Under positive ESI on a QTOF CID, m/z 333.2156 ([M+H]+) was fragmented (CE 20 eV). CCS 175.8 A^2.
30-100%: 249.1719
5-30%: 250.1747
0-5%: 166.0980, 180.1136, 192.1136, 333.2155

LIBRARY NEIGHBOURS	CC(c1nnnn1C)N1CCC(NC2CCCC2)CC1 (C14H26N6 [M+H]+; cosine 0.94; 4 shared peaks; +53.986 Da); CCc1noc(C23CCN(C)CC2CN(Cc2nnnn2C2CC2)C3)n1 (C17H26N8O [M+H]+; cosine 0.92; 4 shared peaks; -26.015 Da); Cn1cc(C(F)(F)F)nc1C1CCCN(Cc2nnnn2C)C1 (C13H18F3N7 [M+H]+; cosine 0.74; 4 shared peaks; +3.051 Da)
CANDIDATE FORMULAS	C14H28F4N2O2 (-1.1 ppm), C17H27F3N2O (+2.3 ppm), C15H24N8O (+3.1 ppm), C9H26F2N8O3 (-3.8 ppm), C19H28N2O3 (-5.0 ppm); 17 CHNOPSFCl formulas within 10 ppm
FORMULA	C15H24N8O
PRECURSOR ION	C15H25N8O+
FRAGMENTS	249.1719 C13H21N4O+
GROUPS	tertiary amine; pyrimidine
SMILES	CCOc1ccnc(N2CCCN(C(C)c3nnnn3C)CC2)n1
NAME	1-(4-ethoxypyrimidin-2-yl)-4-[1-(1-methyl-1H-1,2,3,4-tetrazol-5-yl)ethyl]-1,4-diazepane
